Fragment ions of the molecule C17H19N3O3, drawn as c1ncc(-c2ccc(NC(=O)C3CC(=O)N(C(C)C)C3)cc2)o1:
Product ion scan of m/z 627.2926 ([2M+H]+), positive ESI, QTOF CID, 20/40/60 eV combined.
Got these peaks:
m/z: 72.082 height: 29 ann: C4H10N+
m/z: 161.071 height: 115 ann: C9H9N2O+
m/z: 243.077 height: 84 ann: C13H11N2O3+
m/z: 272.104 height: 83 ann: C14H14N3O3+
m/z: 314.150 height: 999 ann: C17H20N3O3+
Collision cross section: 250.8
